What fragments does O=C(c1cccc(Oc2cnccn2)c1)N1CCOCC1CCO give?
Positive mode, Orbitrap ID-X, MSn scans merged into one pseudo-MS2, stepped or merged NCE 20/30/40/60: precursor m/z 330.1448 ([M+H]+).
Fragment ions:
  65.0385 [165]
  75.0228 [148]
  89.0385 [263]
  114.0912 [218]
  116.0494 [215]
  171.0553 [680]
  199.0502 [999]
  330.1452 [176]
